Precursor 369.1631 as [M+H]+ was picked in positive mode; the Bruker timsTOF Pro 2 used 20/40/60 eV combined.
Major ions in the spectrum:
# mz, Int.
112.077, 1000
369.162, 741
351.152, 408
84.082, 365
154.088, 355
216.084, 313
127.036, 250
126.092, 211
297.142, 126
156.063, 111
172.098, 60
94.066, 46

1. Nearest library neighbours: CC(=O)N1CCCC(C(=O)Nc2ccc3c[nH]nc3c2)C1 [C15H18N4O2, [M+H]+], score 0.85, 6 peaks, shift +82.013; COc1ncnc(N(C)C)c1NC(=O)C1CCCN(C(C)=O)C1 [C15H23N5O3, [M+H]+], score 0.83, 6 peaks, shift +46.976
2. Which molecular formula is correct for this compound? C18H22F2N2O4
3. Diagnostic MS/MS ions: 84.082 = tetrahydropyridinium (piperidine type)
4. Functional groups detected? carboxylic acid; amide; benzene ring; piperidine; aryl fluoride
5. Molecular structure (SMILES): CC(=O)N1CCC(C(=O)N(CCC(=O)O)Cc2cccc(F)c2F)CC1
